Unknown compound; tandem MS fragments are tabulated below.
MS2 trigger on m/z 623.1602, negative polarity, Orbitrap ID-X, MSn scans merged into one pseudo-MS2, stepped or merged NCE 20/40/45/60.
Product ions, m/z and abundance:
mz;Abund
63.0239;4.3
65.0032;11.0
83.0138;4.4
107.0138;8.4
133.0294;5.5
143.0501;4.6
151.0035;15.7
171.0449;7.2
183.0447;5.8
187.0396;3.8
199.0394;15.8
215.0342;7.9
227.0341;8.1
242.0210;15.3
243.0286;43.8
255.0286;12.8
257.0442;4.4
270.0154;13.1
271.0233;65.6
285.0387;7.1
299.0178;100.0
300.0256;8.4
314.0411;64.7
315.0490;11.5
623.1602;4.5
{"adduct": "[M-H]-", "neutral_mass": "624.1690", "precursor_ion": "C28H31O16-", "fragments": "314.0411 C16H10O7-, 299.0178 C15H7O7-, 271.0233 C14H7O6-", "diagnostic_ions": "151.0035 = flavonoid A-ring RDA ion (1,3A-)", "formula": "C28H32O16", "rdbe": "13", "class": "Flavonoid glycosides", "np_class": "Shikimates and Phenylpropanoids / Flavonoids", "groups": "phenol; alcohol; methoxy; glycoside; benzene ring", "name": "Isorhamnetin 3-neohesperidoside", "smiles": "COc1cc(-c2oc3cc(O)cc(O)c3c(=O)c2OC2OC(CO)C(O)C(O)C2OC2OC(C)C(O)C(O)C2O)ccc1O", "reported_from": "Calendula officinalis, Zea mays"}
